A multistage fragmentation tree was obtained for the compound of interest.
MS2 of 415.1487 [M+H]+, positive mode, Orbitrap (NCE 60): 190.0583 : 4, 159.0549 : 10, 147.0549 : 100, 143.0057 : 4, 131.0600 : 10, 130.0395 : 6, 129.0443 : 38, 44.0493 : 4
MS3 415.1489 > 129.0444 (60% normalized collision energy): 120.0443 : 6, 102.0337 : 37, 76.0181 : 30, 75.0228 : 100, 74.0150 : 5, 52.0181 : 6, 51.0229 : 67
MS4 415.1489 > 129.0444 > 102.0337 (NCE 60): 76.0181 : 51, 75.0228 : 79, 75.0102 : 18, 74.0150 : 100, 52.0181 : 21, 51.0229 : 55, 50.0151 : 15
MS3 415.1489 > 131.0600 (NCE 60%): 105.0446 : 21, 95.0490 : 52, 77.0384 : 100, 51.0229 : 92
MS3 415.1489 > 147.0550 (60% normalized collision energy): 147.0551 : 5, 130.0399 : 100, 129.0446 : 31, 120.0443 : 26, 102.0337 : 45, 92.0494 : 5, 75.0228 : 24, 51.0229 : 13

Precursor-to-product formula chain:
C20H18F3N6O+ -(C12H13F3N4O)-> C8H5N2+ -(CHN)-> C7H4N+
C20H18F3N6O+ -(C12H11F3N4O)-> C8H7N2+
1. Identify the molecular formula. C20H17F3N6O
2. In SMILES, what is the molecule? O=C(c1cnc2ccccc2n1)N1CC2CN(c3nccc(C(F)(F)F)n3)CC2C1
